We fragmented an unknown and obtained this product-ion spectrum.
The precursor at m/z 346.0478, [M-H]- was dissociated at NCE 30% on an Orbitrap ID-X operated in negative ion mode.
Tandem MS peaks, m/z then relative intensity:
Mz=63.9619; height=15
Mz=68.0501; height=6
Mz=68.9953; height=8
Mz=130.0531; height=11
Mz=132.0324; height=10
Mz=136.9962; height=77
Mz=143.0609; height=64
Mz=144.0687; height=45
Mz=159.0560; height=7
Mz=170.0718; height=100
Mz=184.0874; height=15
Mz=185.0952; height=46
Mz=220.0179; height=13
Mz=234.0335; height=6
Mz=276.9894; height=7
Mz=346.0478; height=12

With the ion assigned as [M-H]-, the free molecule has mass 346.0478 + 1.0073 = 347.0551.
With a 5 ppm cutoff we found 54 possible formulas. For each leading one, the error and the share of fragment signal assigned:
C13H12F3N3O3S -0.2 ppm, 100%
C15H10FN3O6 -0.8 ppm, 76%
C8H13ClF3N7OS +2.3 ppm, 93%
Note: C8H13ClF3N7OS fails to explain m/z 63.9619, but C13H12F3N3O3S accounts for it as O2S-.
C13H12F3N3O3S is favoured by the fragmentation data (-0.2 ppm; RDBE 8).
How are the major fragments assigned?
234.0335 C10H8N3O2S-, loss of C3H3F3O
220.0179 C9H6N3O2S-, loss of C4H5F3O
136.9962 C3F3N2O-, loss of C10H11NO2S
68.9953 CF3-, loss of C12H11N3O3S
63.9619 O2S-, loss of C13H11F3N3O
Proposed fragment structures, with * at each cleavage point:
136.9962 *c1noc(C(F)(F)F)n1
68.9953 *C(F)(F)F
Formula C13H12F3N3O3S - structure CC1(NS(=O)(=O)c2ccc(-c3noc(C(F)(F)F)n3)cc2)CC1.
